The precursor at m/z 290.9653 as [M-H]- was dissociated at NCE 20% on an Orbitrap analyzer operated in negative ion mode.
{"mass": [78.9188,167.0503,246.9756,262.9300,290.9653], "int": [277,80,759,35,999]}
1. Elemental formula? C13H9BrO3
2. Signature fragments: 78.9188 = bromide
3. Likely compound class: Biphenyls and derivatives
4. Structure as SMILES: O=C(O)c1cc(-c2ccccc2)cc(Br)c1O
5. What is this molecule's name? 3-Bromo-5-phenylsalicylic acid
